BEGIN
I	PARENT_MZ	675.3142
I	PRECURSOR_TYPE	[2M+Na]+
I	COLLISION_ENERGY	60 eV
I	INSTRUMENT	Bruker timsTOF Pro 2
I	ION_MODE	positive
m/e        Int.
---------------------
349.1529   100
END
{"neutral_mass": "326.1630", "formula": "C19H22N2O3", "fragments": "349.1529 C19H22N2NaO3+"}
